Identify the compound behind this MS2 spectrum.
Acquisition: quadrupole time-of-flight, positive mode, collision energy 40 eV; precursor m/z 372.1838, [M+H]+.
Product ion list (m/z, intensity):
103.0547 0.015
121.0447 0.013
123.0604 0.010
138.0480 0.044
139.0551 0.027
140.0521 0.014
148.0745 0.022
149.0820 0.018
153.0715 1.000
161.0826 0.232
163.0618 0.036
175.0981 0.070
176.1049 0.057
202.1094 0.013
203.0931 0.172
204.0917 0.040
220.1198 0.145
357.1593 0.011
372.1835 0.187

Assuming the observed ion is [M+H]+, M is 372.1838 - 1.0073 = 371.1765 Da.
Mass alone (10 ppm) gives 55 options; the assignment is C19H22FN5O2, error +2.1 ppm, RDBE 11.
Annotated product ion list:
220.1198 C10H14N5O+, loss of C9H9FO
203.0931 C10H11N4O+, loss of C9H12FNO
175.0981 C9H11N4+, loss of C10H12FNO2
161.0826 C8H9N4+, loss of C11H14FNO2
153.0715 C9H10FO+, loss of C10H13N5O
The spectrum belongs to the C19H22FN5O2 compound c1c(C(C)NC(=O)CCc2c(C)nc3ncnn3c2C)ccc(OC)c1F.
